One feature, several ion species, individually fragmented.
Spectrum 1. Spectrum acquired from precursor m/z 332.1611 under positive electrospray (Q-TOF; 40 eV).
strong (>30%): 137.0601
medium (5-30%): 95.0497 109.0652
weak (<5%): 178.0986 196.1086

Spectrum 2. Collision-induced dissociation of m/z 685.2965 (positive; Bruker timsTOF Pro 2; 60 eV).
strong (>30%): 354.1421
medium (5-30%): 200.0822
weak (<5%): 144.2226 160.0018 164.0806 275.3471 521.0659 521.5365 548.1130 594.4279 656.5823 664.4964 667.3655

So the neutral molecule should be 331.1538 from 332.1611 as [M+H]+; 331.1536 from 685.2965 as [2M+Na]+.
Formula: C17H21N3O4
Fragments: from the [2M+Na]+ precursor, 354.1421 C17H21N3NaO4+; 200.0822 C11H10N3O+
Smiles: O=C(c1c(C)oc(C)c1C)N1CCCCC1c1[nH]ncc1C(=O)O
